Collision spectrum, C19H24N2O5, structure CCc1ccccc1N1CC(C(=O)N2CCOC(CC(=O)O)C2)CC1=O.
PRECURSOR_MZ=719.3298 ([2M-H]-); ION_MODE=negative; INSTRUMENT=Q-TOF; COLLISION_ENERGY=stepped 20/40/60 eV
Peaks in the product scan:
| mz | abundance | annotation |
| --- | --- | --- |
| 359.1604 | 100 | C19H23N2O5- |
| 232.0974 | 27 |  |
| 214.0877 | 17 | C13H12NO2- |
| 188.1074 | 3 | C12H14NO- |
